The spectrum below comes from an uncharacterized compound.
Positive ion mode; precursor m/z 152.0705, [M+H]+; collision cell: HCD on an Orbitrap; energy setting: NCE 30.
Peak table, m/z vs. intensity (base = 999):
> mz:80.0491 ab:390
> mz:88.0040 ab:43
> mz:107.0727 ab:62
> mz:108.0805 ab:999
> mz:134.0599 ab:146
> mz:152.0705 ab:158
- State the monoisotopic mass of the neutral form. 151.0633
- Formula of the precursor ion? C8H10NO2+
- Top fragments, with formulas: 134.0599 C8H8NO+, 108.0805 C7H10N+, 107.0727 C7H9N+, 80.0491 C5H6N+
- Suggest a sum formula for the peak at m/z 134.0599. C8H8NO+
- Which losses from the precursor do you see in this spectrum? H2O (water) to 134.0599; CO2 (carbon dioxide) to 108.0805
- What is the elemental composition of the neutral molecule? C8H9NO2
- Count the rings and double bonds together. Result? 5
- What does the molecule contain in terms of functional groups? carboxylic acid
- Enter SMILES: C1CCn2cc(C(=O)O)cc21
